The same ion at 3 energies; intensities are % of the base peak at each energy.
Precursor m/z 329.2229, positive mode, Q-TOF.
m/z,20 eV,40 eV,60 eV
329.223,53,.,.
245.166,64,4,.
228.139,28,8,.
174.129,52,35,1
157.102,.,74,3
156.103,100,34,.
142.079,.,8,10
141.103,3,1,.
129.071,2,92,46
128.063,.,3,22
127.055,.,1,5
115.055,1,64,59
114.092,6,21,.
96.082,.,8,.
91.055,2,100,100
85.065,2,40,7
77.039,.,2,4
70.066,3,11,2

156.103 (C8H14NO2+) dominates at low energy and 91.055 (C7H7+) at high energy.
Which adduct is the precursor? [M+H]+
Best-fit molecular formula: C20H28N2O2
What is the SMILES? c1ccccc1C=CC1CCCN1C(=O)CCNC(=O)CC(C)C
